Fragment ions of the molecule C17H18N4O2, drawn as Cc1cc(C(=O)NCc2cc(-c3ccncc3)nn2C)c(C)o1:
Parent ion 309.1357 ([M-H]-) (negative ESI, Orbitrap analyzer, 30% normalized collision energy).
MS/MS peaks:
- DOMINANT (30-100%): 309.136 [C17H17N4O2-] 294.113 [C16H14N4O2-] 158.072 [C9H8N3-] 150.056 [C8H8NO2-] 54.035
- INTERMEDIATE (5-30%): 267.126 [C15H15N4O-] 252.102 251.094 [C14H11N4O-] 202.063 137.048 [C7H7NO2-] 122.025 [C6H4NO2-] 108.045 [C6H6NO-] 103.030 95.050 [C6H7O-] 41.998 [CNO-]
- MINOR (0-5%): 266.130
